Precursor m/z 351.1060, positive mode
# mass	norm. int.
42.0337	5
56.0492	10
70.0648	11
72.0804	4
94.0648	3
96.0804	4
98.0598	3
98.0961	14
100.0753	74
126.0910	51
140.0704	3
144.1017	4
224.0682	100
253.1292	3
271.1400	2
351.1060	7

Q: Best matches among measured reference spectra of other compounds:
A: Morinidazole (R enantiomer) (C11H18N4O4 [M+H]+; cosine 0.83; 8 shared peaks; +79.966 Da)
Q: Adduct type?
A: [M+H]+
Q: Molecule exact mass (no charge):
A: 350.0991
Q: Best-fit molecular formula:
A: C11H19N4O7P
Q: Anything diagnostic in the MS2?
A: 100.0753 = methylene-morpholinium
Q: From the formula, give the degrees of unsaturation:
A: 5
Q: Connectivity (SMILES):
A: O1CCN(CC(Cn2c([N+](=O)[O-])cnc2C)OP(=O)(O)O)CC1
Q: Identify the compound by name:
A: Dextrorotation nimorazole phosphate ester
Q: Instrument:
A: Orbitrap ID-X
Q: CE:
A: merged NCE 20/30/60
